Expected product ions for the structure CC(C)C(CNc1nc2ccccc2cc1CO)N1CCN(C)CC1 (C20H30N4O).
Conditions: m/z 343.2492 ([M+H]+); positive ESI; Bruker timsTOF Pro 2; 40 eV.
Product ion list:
Ion m/z	Relative	assignment
243.1506	54	C15H19N2O+
225.1393	100	C15H17N2+
183.0920	21	C12H11N2+
182.0844	32	C12H10N2+
169.0768	22	C11H9N2+
157.0768	32	C10H9N2+
142.0659	100	C10H8N+
113.1084	32	C6H13N2+
CCS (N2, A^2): 181.9
